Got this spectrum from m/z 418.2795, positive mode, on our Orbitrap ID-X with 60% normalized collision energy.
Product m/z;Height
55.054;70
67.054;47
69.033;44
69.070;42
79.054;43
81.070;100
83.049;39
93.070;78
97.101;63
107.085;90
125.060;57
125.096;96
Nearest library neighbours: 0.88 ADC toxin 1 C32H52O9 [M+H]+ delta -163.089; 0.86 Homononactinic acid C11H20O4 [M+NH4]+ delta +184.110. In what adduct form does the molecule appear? [M+NH4]+. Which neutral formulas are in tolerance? C21H36O7 (-1.1 ppm), C19H36ClF3N2O (-2.9 ppm), C18H36N6S2 (+3.5 ppm), C22H32N4O3 (-4.4 ppm); 29 CHNOPSFCl formulas within 5 ppm. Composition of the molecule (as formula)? C21H36O7. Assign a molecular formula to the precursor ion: C21H40NO7+. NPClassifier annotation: Polyketides / Polyethers / Macrotetrolides. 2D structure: CCC(O)CC1CCC(C(C)C(=O)OC(C)CC2CCC(C(C)C(=O)O)O2)O1. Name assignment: Bonactin. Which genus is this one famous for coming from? Streptomyces.
